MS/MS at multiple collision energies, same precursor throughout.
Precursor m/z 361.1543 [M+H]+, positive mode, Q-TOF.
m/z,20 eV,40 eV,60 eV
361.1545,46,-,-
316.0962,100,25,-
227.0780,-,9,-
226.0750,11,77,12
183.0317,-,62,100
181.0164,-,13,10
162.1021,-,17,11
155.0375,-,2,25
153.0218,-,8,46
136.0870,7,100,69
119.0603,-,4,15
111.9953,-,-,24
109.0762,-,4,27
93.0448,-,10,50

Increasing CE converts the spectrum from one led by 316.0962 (C15H15ClN5O+) to one led by 183.0317 (C8H8ClN2O+).
fragments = 316.0962 C15H15ClN5O+, 226.0750 C10H13ClN3O+, 183.0317 C8H8ClN2O+, 181.0164 C8H6ClN2O+, 162.1021 C9H12N3+, 155.0375 C7H8ClN2+, 153.0218 C7H6ClN2+, 136.0870 C7H10N3+
formula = C17H21ClN6O
smiles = Cc1nccnc1N1CCN(c2ncc(C(=O)N(C)C)cc2Cl)CC1
